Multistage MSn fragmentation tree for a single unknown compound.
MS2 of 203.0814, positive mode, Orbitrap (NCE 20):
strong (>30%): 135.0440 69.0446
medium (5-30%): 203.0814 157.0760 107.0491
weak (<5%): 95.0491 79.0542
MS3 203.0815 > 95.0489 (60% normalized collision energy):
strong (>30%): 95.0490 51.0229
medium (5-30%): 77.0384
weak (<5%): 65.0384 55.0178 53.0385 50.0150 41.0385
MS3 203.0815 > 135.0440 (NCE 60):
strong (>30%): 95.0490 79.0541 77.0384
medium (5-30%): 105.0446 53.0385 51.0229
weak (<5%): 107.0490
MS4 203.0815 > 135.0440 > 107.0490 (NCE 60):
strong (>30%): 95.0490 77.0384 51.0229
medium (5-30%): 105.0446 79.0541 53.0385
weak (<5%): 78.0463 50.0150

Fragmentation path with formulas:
C11H11N2O2+ -(C3H4N2)-> C8H7O2+ -(CO)-> C7H7O+
ADDUCT: [M+H]+
FORMULA: C11H10N2O2
SMILES: OC(=O)C(c1ccccc1)n1cccn1
